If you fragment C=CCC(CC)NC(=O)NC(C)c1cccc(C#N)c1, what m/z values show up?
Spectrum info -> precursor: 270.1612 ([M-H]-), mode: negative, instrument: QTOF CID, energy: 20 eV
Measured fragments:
188.0833; 100% C10H10N3O- / 102.0345; 88% C7H4N- / 171.0572; 39% C10H7N2O- / 145.0769; 24% C9H9N2- / 98.0980; 13% C6H12N- / 156.0334; 7% C9H4N2O- / 128.0516; 4% C9H6N- / 228.1225; 2%
